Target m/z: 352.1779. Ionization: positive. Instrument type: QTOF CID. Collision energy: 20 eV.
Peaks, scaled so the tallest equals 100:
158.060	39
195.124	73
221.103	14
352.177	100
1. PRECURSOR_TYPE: [M+H]+
2. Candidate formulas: C19H21N5O2 (+3.1 ppm), C19H29NOS2 (+4.5 ppm), C14H22ClN9 (+5.6 ppm), C14H19F2N9 (-7.2 ppm); 38 CHNOPSFCl formulas within 10 ppm
3. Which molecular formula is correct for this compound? C19H21N5O2
4. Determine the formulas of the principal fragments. 221.103 C10H13N4O2+, 195.124 C9H15N4O+, 158.060 C10H8NO+
5. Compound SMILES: COc1cc(N2CCN(C(=O)c3cc4ccc(C)cc4[nH]3)CC2)ncn1
